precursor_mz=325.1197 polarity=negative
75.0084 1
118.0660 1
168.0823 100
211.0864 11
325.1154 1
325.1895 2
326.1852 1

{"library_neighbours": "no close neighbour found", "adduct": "[M-H]-", "candidate_formulas": "C18H18N2O4 (+1.0 ppm), C11H20F6N2S (+5.6 ppm), C7H19F4N6O2P (+8.1 ppm); 56 CHNOPSFCl formulas within 10 ppm", "formula": "C18H18N2O4", "fragments": "211.0864 C13H11N2O-, 168.0823 C12H10N-", "smiles": "Cc1nc(-c2ccccc2)ccc1C(=O)NC1CCOC1C(=O)O", "instrument": "Bruker timsTOF Pro 2", "collision_energy": "40 eV", "ccs": "186.2"}
